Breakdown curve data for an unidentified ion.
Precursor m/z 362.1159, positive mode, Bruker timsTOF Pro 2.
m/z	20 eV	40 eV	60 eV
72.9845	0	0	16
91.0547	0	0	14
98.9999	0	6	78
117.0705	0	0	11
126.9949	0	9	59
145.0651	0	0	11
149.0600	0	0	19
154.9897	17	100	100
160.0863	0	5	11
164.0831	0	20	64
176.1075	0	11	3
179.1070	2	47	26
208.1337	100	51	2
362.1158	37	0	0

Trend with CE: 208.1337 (C12H18NO2+) dominant early, 154.9897 (C7H4ClO2+) dominant late.
adduct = [M+H]+
fragments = 208.1337 C12H18NO2+, 179.1070 C11H15O2+, 176.1075 C11H14NO+, 154.9897 C7H4ClO2+, 149.0600 C9H9O2+, 145.0651 C10H9O+, 126.9949 C6H4ClO+, 117.0705 C9H9+
formula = C19H20ClNO4
smiles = COc1cc2c(cc1OC)CCN(C(=O)c1cc(Cl)ccc1O)CC2
